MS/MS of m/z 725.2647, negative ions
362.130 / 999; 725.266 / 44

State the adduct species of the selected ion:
[2M-H]-
Formula:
C16H21N5O3S
Instrument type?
Bruker timsTOF Pro 2
Which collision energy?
20 eV
CCS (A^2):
242.5
